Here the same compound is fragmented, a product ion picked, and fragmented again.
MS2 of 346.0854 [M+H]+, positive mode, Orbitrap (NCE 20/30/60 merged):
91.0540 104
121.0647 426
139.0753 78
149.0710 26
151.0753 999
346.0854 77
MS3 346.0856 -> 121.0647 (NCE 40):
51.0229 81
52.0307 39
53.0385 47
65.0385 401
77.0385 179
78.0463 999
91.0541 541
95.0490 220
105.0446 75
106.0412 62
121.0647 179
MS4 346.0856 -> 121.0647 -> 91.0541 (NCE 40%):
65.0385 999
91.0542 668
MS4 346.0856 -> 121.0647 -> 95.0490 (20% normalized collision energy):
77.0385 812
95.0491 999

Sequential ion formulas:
C16H16N3O4S+ -(C8H7N3O3S)-> C8H9O+ -(CH2O)-> C7H7+
C16H16N3O4S+ -(C8H7N3O3S)-> C8H9O+ -(C2H2)-> C6H7O+
formula	C16H15N3O4S
smiles	n1cnc(NCc2ccc(OC)cc2OC)c2scc(C(=O)O)c12
